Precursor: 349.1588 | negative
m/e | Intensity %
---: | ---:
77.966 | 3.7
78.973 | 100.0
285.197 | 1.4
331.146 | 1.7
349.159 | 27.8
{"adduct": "[M-H]-", "neutral_mass": "350.1664", "formula": "C18H26N2O3S", "smiles": "NS(=O)(=O)Cc1cccc(C(=O)N2CCCC2C2CCCCC2)c1", "instrument": "Bruker timsTOF Pro 2", "collision_energy": "40 eV", "ccs": "193.2"}
